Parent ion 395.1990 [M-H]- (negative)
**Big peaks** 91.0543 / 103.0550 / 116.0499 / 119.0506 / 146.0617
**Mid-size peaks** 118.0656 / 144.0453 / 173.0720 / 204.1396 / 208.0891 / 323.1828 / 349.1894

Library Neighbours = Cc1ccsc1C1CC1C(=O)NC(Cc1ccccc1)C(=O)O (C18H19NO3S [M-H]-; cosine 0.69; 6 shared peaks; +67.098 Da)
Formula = C23H28N2O4
Smiles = CC1CN(Cc2ccc(C(=O)NC(Cc3ccccc3)C(=O)O)cc2)CC(C)O1
Instrument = Bruker timsTOF Pro 2
Collision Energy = 60 eV
Ccs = 224.6
